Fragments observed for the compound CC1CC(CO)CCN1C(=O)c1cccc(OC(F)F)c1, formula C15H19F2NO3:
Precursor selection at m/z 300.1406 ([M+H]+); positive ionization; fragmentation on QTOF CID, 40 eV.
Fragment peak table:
95.030,10
115.036,2
143.031,25
171.026,100
CCS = 166.8
